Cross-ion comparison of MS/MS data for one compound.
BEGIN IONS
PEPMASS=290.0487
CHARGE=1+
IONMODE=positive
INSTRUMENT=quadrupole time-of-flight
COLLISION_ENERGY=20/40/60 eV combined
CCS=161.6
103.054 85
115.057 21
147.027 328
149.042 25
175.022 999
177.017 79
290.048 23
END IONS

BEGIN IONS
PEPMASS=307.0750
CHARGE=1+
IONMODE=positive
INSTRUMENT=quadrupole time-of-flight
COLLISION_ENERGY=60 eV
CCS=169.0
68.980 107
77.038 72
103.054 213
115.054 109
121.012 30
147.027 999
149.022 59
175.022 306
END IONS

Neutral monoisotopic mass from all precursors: 306.0680 from 290.0487 as [M+H-NH3]+, 306.0677 from 307.0750 as [M+H]+.
formula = C14H14N2O4S
fragments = from the [M+H]+ precursor, 175.022 C10H7OS+; 147.027 C9H7S+; 77.038 C6H5+
smiles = Cc1c(C(=O)NC(CC(N)=O)C(=O)O)sc2ccccc12
